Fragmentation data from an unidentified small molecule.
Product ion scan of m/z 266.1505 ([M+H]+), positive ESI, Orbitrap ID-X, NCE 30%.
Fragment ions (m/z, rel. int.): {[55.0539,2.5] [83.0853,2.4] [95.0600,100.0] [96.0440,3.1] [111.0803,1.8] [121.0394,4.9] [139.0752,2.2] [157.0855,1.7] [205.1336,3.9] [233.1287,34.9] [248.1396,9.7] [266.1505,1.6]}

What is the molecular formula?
C13H19N3O3
Q: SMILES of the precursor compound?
O=C(CCCCCCC(=O)Nc1cccnc1)NO
Proposed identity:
pyroxamide
